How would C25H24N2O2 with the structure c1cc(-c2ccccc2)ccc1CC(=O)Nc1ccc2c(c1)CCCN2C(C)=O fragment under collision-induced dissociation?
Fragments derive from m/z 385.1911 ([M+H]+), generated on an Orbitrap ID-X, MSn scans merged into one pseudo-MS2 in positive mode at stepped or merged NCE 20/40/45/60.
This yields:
121.076 (442), 148.099 (228), 149.107 (353), 152.062 (143), 165.070 (204), 167.086 (543), 191.118 (843), 385.191 (999)
